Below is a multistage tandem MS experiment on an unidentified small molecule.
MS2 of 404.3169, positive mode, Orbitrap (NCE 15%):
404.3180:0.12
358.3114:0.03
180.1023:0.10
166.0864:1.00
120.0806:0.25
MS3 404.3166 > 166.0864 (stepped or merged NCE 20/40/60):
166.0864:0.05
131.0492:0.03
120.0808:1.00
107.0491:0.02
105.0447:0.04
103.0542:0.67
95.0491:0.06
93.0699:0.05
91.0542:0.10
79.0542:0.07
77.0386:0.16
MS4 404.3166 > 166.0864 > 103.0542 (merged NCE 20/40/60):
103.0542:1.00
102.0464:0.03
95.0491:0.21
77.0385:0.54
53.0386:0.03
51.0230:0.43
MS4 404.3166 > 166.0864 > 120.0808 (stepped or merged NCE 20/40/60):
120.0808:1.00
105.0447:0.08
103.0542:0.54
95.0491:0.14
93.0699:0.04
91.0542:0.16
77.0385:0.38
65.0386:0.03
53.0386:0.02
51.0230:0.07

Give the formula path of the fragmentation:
C25H42NO3+ -(C16H30O)-> C9H12NO2+ -(CH5NO2)-> C8H7+
C25H42NO3+ -(C16H30O)-> C9H12NO2+ -(CH2O2)-> C8H10N+
Precursor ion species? [M+H]+. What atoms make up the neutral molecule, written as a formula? C25H41NO3. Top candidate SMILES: CC(C)CCCCCCCCCCCCC(=O)NC(Cc1ccccc1)C(=O)O.
